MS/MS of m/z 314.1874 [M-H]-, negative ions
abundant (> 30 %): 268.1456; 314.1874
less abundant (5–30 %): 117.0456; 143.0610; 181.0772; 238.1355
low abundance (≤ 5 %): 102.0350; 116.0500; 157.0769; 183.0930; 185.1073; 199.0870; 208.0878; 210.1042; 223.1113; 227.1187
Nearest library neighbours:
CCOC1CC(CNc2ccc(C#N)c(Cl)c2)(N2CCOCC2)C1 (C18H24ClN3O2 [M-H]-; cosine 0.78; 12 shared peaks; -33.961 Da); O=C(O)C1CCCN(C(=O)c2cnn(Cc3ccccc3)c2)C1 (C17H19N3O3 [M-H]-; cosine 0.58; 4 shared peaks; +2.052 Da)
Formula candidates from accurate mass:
C18H25N3O2 (0.0 ppm), C13H26ClN7 (+2.7 ppm), C17H30ClNO2 (-5.8 ppm), C10H26FN5O5 (+9.1 ppm); 18 CHNOPSFCl formulas within 10 ppm
MolecularFormula:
C18H25N3O2
Major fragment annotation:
268.1456 C16H18N3O-, 181.0772 C12H9N2-, 117.0456 C7H5N2-
Inferred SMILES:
CCOC1CC(CNc2ccc(C#N)cc2)(N2CCOCC2)C1
Instrument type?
Bruker timsTOF Pro 2
Energy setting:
20/40/60 eV combined
Collision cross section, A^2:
186.0
